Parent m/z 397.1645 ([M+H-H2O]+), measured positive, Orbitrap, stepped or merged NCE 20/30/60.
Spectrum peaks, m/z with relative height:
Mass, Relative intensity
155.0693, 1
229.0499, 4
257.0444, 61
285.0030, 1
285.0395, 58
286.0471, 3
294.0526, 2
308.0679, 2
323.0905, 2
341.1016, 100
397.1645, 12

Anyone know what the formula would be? C23H26O7
Which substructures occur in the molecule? phenol; alcohol; benzene ring; prenyl
Please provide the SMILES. c12c(CCC(C)(C)O)c(O)c(O)cc1oc1cc(O)c(CC=C(C)C)c(O)c1c2=O
What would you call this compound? Garcinone C
